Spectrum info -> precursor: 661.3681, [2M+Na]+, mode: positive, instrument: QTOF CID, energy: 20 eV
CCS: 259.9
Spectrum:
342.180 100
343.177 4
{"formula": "C17H25N3O3"}
